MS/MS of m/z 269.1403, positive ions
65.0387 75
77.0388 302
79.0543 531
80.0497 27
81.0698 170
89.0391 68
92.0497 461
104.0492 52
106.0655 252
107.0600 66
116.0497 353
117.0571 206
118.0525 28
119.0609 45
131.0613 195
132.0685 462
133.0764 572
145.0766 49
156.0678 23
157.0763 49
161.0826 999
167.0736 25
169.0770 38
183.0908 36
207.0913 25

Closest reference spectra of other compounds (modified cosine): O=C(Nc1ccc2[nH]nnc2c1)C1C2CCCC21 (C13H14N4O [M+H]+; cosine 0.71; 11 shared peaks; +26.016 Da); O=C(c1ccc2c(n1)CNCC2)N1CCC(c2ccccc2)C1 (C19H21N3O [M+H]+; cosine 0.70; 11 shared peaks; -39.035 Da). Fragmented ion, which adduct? [M+H]+. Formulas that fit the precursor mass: C12H25FOS2 (-0.2 ppm), C15H16N4O (+2.3 ppm), C11H21FO6 (+3.0 ppm), C15H24S2 (+4.0 ppm); 17 CHNOPSFCl formulas within 10 ppm. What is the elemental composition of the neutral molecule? C15H16N4O. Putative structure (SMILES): C#CCCCCC(=O)Nc1ccccc1-n1ccnn1. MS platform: Bruker timsTOF Pro 2. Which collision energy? 40 eV. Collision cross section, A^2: 157.0.
